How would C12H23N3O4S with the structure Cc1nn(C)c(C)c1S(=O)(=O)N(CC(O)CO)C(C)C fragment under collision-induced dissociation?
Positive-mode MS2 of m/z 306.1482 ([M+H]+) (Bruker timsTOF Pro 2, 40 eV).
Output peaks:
minor (<5%) at m/z 72.0816 [C4H10N+].
moderate (5-30%) at m/z 74.0615 [C3H8NO+] / 109.0763 [C6H9N2+] / 110.0842 [C6H10N2+] / 111.0919 [C6H11N2+] / 125.0711 / 191.0492.
major (>30%) at m/z 173.0382 [C6H9N2O2S+].
Ion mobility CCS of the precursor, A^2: 241.9
